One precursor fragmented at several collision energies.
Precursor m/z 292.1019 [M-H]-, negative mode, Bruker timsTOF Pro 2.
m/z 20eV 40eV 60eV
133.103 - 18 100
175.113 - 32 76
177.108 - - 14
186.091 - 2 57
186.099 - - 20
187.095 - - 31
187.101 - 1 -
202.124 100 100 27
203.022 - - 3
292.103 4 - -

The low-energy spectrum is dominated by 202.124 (C13H16NO-), the high-energy spectrum by 133.103 (C10H13-).
{"formula": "C15H19NO3S", "smiles": "CC(C)(C)c1ccc(C(=O)N2CSCC2C(=O)O)cc1", "name": "3-(4-tert-butylbenzoyl)-1,3-thiazolidine-4-carboxylic acid"}
